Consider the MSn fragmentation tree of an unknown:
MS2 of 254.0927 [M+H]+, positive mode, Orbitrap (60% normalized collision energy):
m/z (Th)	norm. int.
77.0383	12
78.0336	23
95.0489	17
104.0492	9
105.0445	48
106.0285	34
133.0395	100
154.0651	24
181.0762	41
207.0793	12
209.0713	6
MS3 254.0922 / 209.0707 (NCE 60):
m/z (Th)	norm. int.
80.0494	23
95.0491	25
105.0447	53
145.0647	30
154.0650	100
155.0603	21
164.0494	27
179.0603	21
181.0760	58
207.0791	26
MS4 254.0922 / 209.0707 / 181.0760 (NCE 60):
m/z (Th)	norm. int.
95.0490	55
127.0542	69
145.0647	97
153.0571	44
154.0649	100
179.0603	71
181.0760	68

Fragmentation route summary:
C14H12N3O2+, minus CH3NO gives C13H9N2O+, minus CO gives C12H9N2+
1. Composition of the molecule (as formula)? C14H11N3O2
2. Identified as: 4-(1-phenyl-1H-pyrazol-4-yl)-1H-pyrrole-3-carboxylic acid
3. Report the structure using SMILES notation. c1(-c2c[nH]cc2C(=O)O)cnn(-c2ccccc2)c1
